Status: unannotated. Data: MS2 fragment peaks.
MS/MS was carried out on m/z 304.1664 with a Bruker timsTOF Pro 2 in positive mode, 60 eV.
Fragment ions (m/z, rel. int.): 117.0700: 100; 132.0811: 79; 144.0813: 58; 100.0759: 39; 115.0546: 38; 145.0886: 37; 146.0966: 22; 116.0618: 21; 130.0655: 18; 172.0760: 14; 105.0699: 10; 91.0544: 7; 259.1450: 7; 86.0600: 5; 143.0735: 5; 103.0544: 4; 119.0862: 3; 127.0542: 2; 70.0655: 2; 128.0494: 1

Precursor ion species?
[M+H]+
Predicted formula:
C16H21N3O3
Top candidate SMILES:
NC(=O)C1c2ccccc2CCN1CC(=O)N1CCOCC1
Name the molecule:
2-[2-(morpholin-4-yl)-2-oxoethyl]-1,2,3,4-tetrahydroisoquinoline-1-carboxamide
